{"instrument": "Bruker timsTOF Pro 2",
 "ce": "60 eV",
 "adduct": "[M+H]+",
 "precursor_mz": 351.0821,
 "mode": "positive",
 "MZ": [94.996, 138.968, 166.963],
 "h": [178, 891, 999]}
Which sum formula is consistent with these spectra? C16H18N2O3S2
What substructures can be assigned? carboxylic acid, amide, tertiary amine, piperazine, thiophene
Proposed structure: C(C(=O)O)(C1CC1)N1CCN(C(=O)c2cc3sccc3s2)CC1
Best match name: 2-cyclopropyl-2-(4-{thieno[3,2-b]thiophene-2-carbonyl}piperazin-1-yl)acetic acid
